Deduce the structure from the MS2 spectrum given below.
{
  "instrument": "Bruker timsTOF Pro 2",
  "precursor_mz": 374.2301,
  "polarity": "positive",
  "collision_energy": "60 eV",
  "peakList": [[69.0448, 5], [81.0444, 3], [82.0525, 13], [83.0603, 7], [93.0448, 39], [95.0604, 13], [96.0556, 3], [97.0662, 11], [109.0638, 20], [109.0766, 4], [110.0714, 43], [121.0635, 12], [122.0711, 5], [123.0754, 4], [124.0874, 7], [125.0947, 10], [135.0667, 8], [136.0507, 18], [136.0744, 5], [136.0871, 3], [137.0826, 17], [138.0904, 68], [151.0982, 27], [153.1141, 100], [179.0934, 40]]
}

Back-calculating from [M+H]+, 374.2301 - 1.0073 yields a neutral mass of 373.2228 Da.
Exam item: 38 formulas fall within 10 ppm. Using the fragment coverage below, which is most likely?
C18H27N7O2 +0.5 ppm, 100%
C15H28FN7O3 -2.5 ppm, 100%
C16H32N5O3P -3.9 ppm, 100%
C18H32FN3O2S +7.8 ppm, 99%
C15H31N7O2S -8.5 ppm, 100%
Parsimony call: C18H27N7O2 (+0.5 ppm, RDBE 9) beats C15H28FN7O3, which covers the fragments equally but needs more heteroatom kinds.
Identify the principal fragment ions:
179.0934 C8H11N4O+, loss of C10H17N3O
153.1141 C7H13N4+, loss of C11H15N3O2
151.0982 C7H11N4+, loss of C11H17N3O2
138.0904 C8H12NO+, loss of C10H16N6O
136.0507 C6H6N3O+, loss of C12H22N4O
110.0714 C5H8N3+, loss of C13H20N4O2
93.0448 C5H5N2+, loss of C13H23N5O2
The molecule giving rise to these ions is Cc1cc(NC(=O)NC2CCOC2c2cnn(C(C)C)c2)c(N(C)C)nn1 (C18H27N7O2).
